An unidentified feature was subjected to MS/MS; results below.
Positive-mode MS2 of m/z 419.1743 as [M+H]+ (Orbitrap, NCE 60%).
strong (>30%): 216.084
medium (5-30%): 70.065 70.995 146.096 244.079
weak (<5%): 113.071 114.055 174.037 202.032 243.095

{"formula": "C20H26N4O4S", "smiles": "CC(C)c1ccc(-c2nc(CC(=O)NC(CCCNC(N)=O)C(=O)O)cs2)cc1", "name": "(2R)-5-(carbamoylamino)-2-(2-{2-[4-(propan-2-yl)phenyl]-1,3-thiazol-4-yl}acetamido)pentanoic acid"}
